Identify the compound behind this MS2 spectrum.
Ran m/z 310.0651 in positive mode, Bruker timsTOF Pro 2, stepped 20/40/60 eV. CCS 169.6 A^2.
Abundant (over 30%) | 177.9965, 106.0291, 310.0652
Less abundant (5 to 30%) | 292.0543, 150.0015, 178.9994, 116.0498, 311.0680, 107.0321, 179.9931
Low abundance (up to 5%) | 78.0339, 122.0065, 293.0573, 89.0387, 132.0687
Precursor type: [M+H]+. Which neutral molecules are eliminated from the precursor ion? H2O (water) to 292.0543. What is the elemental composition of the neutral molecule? C16H11N3O2S. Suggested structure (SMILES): O=C(Nc1cccc2[nH]ccc12)c1csc(-c2ccco2)n1.
